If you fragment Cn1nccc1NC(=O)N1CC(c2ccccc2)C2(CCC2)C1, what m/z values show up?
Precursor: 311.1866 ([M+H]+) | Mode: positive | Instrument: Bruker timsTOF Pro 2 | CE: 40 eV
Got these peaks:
DOMINANT [over 30%]: 124.0511 [C5H6N3O+] | INTERMEDIATE [5 to 30%]: 91.0548 [C7H7+] 129.0706 [C10H9+] | MINOR [up to 5%]: 96.0564 [C4H6N3+] 188.1440 [C13H18N+]
